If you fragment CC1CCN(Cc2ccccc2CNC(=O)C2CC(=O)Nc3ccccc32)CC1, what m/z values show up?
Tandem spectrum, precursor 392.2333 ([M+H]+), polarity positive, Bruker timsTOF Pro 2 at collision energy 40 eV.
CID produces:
(146.0607; 100) [C9H8NO+] (120.0815; 68) [C8H10N+] (392.2349; 20) [C24H30N3O2+] (293.1293; 13) [C18H17N2O2+] (128.0503; 11) [C9H6N+] (202.1600; 10) [C14H20N+] (105.0708; 6) [C8H9+] (93.0709; 5) [C7H9+] (148.0764; 5) [C9H10NO+] (248.1087; 4) [C17H14NO+] (118.0661; 3) [C8H8N+] (100.1131; 3) [C6H14N+] (121.0658; 3) (173.0720; 3) [C10H9N2O+]
CCS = 187.9
